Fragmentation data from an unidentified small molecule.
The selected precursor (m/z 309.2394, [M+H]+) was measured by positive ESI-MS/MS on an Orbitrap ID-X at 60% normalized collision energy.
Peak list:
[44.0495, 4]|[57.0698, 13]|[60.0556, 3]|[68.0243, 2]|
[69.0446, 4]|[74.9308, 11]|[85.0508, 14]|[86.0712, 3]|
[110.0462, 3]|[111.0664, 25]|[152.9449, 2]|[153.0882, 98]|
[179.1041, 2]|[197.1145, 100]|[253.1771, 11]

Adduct [M+H]+ -> M = 309.2394 - 1.0073 = 308.2321 Da
Only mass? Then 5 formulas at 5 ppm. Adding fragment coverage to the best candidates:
C15H28N6O -1.1 ppm, 95%
C20H30F2 +1.8 ppm, 42%
C17H31F3O -1.9 ppm, 76%
C14H32N2O5 +3.2 ppm, 9%
m/z 44.0495 -> C2H6N+ (from C15H28N6O); no match within C17H31F3O.
The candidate C15H28N6O wins on explained fragment intensity; error -1.1 ppm, RDBE 5.
The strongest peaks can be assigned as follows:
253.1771 C11H21N6O+, loss of butene (C4H8)
197.1145 C7H13N6O+, loss of C8H16
57.0698 C4H9+, loss of C11H20N6O; butyl cation
44.0495 C2H6N+, loss of C13H23N5O
Here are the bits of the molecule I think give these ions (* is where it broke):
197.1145 *Nc1nc(N*)nc(N2CCOCC2)n1
The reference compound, CCC(C)Nc1nc(NC(C)(C)C)nc(N2CCOCC2)n1, has the formula C15H28N6O.
